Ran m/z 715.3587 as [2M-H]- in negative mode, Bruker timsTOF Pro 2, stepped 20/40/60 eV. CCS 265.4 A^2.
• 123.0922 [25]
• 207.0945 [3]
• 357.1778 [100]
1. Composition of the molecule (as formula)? C19H26N4OS
2. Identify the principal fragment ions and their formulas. 123.0922 C7H11N2-
3. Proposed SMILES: CC(C)(C)n1cc(C(=O)Nc2cccc(CN3CCSCC3)c2)cn1
